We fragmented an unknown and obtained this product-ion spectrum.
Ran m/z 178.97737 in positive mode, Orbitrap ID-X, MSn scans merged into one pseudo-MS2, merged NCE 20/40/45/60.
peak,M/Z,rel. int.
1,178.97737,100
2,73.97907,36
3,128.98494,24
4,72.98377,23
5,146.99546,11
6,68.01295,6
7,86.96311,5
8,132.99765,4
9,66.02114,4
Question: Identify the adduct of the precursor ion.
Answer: [M+H]+
Question: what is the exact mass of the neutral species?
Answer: 177.9701
Question: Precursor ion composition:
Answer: C5H5Cl2N2O+
Question: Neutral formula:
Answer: C5H4Cl2N2O
Question: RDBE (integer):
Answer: 4
Question: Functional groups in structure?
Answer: methoxy, aryl chloride
Question: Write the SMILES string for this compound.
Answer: Clc1nnc(Cl)cc1OC
Question: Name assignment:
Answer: 3,6-dichloro-4-methoxypyridazine
